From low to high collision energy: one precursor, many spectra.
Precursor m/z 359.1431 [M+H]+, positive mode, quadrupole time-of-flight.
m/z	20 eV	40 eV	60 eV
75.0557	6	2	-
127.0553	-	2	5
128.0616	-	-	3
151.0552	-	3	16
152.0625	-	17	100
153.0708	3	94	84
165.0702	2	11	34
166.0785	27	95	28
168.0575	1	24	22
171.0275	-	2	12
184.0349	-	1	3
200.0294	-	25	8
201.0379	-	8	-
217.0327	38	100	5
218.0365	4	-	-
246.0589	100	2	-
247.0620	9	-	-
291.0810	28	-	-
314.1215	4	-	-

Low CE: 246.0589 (C13H12NO2S+) most intense. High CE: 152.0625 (C12H8+) most intense.
1. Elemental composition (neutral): C19H22N2O3S
2. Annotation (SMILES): c1(-c2ccccc2S(=O)(=O)N(CC(N)=O)C2CCCC2)ccccc1
